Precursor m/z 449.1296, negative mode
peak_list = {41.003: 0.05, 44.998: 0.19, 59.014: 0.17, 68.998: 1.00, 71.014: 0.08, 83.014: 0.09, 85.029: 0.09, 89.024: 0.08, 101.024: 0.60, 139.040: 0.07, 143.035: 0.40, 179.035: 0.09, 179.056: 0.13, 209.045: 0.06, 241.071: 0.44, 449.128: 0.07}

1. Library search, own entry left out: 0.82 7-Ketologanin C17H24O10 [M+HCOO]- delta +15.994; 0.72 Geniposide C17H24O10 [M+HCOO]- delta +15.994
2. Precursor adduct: [M+HCOO]-
3. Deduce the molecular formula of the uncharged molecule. C17H24O11
4. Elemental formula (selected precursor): C18H25O13-
5. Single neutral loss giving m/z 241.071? C7H12O7
6. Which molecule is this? Theviridoside
7. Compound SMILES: C1(O)C(O)C(CO)OC(OC2OC=C(C(=O)OC)C3(O)CC=C(CO)C23)C1O
8. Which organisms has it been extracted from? Thevetia peruviana, Recordia reitzii, Lantana camara and others
9. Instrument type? Orbitrap ID-X, MSn scans merged into one pseudo-MS2
10. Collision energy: NCE 15/20/40/60 merged
